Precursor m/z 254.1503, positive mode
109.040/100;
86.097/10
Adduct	[M+H]+
Formula	C12H19N3O3
Fragments	109.040 C5H5N2O+, 86.097 C5H12N+
Groups	ester; amide; methoxy; pyrazole
Smiles	COC(=O)C(NC(=O)c1cc(C)n[nH]1)C(C)(C)C
Instrument	Bruker timsTOF Pro 2
Collision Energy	40 eV
Ccs	155.3
